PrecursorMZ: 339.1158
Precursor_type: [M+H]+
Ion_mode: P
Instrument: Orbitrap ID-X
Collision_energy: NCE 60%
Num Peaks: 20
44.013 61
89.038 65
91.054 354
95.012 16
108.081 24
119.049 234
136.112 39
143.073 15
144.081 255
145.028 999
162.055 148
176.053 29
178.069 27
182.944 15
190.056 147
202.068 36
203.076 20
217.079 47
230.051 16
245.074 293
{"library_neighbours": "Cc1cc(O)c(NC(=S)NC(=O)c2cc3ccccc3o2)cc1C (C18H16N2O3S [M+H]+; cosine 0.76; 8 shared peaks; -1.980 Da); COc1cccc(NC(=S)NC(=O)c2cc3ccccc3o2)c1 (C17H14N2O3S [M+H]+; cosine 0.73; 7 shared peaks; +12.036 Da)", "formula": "C19H18N2O2S", "fragments": "145.028 C9H5O2+; 119.049 C8H7O+; 91.054 C7H7+", "diagnostic_ions": "91.054 = benzyl/tropylium", "smiles": "CCc1cccc(C)c1NC(=S)NC(=O)c1cc2ccccc2o1"}
